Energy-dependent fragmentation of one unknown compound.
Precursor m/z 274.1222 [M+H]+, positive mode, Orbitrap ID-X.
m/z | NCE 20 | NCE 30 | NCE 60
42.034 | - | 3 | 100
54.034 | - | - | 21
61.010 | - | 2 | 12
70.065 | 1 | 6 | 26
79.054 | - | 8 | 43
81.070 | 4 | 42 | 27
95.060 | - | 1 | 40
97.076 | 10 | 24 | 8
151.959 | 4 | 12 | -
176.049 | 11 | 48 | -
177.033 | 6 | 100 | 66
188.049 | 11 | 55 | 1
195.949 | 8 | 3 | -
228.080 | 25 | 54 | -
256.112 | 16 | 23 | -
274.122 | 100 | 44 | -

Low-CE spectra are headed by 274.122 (C11H20N3O3S+); high-CE spectra are headed by 42.034 (C2H4N+).
1. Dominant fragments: 256.112 C11H18N3O2S+; 228.080 C9H14N3O2S+; 188.049 C6H10N3O2S+; 176.049 C5H10N3O2S+; 97.076 C5H9N2+; 95.060 C5H7N2+; 81.070 C6H9+; 79.054 C6H7+
2. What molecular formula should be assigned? C11H19N3O3S
3. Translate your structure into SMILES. C1CC(CCO)N(S(=O)(=O)c2cn(C)c(C)n2)C1
